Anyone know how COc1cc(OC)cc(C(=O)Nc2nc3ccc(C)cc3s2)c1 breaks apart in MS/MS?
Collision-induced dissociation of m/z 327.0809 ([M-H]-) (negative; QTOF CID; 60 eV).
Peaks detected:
122.037, 2 "C7H6O2-"; 162.026, 100 "C8H6N2S-"; 210.038, 8; 225.025, 3; 236.060, 3; 253.021, 10
Ion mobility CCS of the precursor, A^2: 184.9
